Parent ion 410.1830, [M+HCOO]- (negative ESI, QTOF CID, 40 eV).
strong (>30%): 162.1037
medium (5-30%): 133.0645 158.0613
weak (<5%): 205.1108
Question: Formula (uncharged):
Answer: C20H23N5O2
Question: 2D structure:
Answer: O=C(Nc1ccc(N2CCCC2)nc1)NC1CC(=O)N(c2ccccc2)C1
